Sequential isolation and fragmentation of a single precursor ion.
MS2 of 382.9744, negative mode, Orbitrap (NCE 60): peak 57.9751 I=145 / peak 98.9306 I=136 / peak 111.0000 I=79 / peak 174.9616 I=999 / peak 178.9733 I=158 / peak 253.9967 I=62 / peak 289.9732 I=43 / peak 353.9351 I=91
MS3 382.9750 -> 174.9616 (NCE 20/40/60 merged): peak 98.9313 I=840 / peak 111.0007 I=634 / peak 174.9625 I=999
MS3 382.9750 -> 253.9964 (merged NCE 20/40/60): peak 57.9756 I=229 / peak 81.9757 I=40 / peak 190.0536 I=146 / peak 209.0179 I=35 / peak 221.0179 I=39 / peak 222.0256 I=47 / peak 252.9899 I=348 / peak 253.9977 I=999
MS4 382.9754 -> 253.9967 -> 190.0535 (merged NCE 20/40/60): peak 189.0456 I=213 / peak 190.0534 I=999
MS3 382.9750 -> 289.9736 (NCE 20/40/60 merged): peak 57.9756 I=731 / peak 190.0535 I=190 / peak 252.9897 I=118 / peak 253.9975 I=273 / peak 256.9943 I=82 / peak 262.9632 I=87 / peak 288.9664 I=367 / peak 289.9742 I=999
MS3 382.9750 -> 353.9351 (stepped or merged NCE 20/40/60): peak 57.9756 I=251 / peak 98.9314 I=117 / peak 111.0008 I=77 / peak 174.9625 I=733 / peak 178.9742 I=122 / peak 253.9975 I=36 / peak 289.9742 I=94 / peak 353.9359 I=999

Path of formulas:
C15H12ClN2O2S3- -(C9H8N2S2)-> C6H4ClO2S-
C15H12ClN2O2S3- -(C2H5)-> C13H7ClN2O2S3-
Q: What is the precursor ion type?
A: [M-H]-
Q: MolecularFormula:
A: C15H13ClN2O2S3
Q: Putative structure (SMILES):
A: CCSc1nc2ccc(NS(=O)(=O)c3ccccc3Cl)cc2s1
Q: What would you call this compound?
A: 2-CHLORO-N-[2-(ETHYLSULFANYL)-1,3-BENZOTHIAZOL-6-YL]BENZENE-1-SULFONAMIDE
